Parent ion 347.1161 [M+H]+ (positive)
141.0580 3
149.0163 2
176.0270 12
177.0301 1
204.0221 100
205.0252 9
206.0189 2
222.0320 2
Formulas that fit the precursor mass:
C18H19ClN2O3 (+1.2 ppm), C14H17F3N4OS (+3.8 ppm), C8H20ClFN8O2S (-4.1 ppm), C11H16ClFN8O2 (+5.6 ppm); 90 CHNOPSFCl formulas within 10 ppm
Based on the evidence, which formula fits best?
C18H19ClN2O3
Which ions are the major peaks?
204.0221 C11H7ClNO+, 176.0270 C10H7ClN+, 141.0580 C10H7N+
Functional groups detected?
carboxylic acid, amide, benzene ring, pyridine, piperidine, aryl chloride
Please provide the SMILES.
Cc1ccc2cc(Cl)cc(C(=O)N3CCCCC3CC(=O)O)c2n1
MS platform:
Bruker timsTOF Pro 2
Which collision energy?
40 eV
CCS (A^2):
175.9
